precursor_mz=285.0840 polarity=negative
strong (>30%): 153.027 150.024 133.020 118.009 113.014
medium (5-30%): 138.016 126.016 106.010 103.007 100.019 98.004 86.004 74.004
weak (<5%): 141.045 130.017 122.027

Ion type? [M-H]-. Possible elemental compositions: C16H12F2N2O (-1.7 ppm), C8H14ClF3N6 (-2.7 ppm), C11H24ClO2PS (-3.6 ppm), C18H16ClF (-4.1 ppm), C14H20ClO2P (+8.2 ppm); 43 CHNOPSFCl formulas within 10 ppm. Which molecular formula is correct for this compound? C16H12F2N2O. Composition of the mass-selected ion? C16H11F2N2O-. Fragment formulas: 153.027 C7H3F2N2-; 133.020 C7H2FN2-; 118.009 C7HFN-. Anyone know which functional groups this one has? alcohol; aniline nitrogen; nitrile; benzene ring; aryl fluoride. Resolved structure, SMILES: N#Cc1cc(F)c(NC2c3ccccc3CC2O)c(F)c1. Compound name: 3,5-difluoro-4-{[(1R,2S)-2-hydroxy-2,3-dihydro-1H-inden-1-yl]amino}benzonitrile. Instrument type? Bruker timsTOF Pro 2. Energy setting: 60 eV. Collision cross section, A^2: 161.9.
